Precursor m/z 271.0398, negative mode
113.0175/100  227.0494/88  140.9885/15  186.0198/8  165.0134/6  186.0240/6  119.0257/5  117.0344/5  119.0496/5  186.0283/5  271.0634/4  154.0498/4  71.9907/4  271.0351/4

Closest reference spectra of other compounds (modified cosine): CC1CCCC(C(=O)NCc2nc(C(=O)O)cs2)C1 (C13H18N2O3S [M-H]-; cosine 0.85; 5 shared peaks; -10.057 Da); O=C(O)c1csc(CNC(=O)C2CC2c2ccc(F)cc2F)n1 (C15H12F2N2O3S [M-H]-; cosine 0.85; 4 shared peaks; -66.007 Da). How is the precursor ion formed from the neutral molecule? [M-H]-. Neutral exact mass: 272.0467. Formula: C10H12N2O5S. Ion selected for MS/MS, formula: C10H11N2O5S-. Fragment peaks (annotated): 227.0494 C9H11N2O3S-; 165.0134 C7H5N2OS-; 113.0175 C4H5N2S-. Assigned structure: O=C(O)c1csc(CNC(=O)C2COCCO2)n1. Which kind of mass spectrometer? Bruker timsTOF Pro 2. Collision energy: stepped 20/40/60 eV. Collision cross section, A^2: 170.5.
